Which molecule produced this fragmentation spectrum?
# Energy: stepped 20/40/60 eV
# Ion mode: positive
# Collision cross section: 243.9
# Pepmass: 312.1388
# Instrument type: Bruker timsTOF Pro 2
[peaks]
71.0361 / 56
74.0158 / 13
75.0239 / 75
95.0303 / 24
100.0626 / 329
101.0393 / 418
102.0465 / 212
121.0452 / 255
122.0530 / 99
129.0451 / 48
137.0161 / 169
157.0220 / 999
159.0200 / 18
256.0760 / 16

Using [M+H]+, the arithmetic 312.1388 - 1.0073 gives 311.1315 Da for M.
Mass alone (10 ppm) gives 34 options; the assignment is C14H19ClFN5, error +0.7 ppm, RDBE 7.
Diagnostic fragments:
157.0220 C8H7ClF+, loss of C6H13N5
137.0161 C8H6Cl+, loss of C6H14FN5
121.0452 C8H6F+, loss of C6H14ClN5
101.0393 C8H5+, loss of C6H15ClFN5
100.0626 C2H6N5+, loss of C12H14ClF
The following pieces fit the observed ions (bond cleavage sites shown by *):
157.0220 *C(C)c1ccc(F)cc1Cl
137.0161 *c1ccc(C(*)C)c(Cl)c1
121.0452 *c1cc(F)ccc1C(*)C
100.0626 *NCc1nnnn1*
Compound: CC(NCc1nnnn1C(C)(C)C)c1ccc(F)cc1Cl; Formula: C14H19ClFN5
